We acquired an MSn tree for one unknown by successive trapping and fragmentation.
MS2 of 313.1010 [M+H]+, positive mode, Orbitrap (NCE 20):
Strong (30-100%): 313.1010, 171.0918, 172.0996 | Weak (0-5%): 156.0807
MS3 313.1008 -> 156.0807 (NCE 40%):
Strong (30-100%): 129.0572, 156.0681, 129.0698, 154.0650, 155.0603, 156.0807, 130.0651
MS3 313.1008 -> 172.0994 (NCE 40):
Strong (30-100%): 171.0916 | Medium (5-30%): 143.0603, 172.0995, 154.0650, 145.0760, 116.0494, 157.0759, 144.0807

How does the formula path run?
C17H17N2O2S+ -(C6H7NO2S)-> C11H10N+
C17H17N2O2S+ -(C6H5O2S)-> C11H12N2+
1. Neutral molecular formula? C17H16N2O2S
2. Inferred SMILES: Nc1cccc2c1c1c(n2S(=O)(=O)c2ccccc2)CCC1
